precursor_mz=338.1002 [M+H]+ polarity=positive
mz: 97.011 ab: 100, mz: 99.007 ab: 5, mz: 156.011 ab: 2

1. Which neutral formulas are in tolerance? C9H18F3N3O5S (+3.0 ppm), C15H19N3O2S2 (+3.1 ppm), C12H23ClF3NS2 (+5.0 ppm), C19H15NO5 (-6.2 ppm), C9H22Cl2FN5OS (+6.8 ppm); 82 CHNOPSFCl formulas within 10 ppm
2. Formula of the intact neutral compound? C15H19N3O2S2
3. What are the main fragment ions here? 97.011 C5H5S+
4. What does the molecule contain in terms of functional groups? amide; methoxy; tertiary amine; piperazine; thiophene; thiazole
5. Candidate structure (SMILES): COCc1nc(C(=O)N2CCN(Cc3cccs3)CC2)cs1
6. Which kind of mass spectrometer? Bruker timsTOF Pro 2
7. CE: 40 eV
8. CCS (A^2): 179.5
